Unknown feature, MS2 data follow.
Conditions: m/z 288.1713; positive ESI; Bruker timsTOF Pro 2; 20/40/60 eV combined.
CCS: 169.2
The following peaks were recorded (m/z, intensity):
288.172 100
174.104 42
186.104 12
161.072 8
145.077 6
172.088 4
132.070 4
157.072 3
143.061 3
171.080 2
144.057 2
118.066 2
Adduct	[M+H]+
Neutral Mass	287.1634
Fragments	186.104 C11H12N3+; 174.104 C10H12N3+; 172.088 C10H10N3+; 145.077 C9H9N2+
Formula	C16H21N3O2
Name	4-{[methyl(6-methylquinazolin-4-yl)amino]methyl}oxan-4-ol
Smiles	Cc1ccc2ncnc(N(C)CC3(O)CCOCC3)c2c1
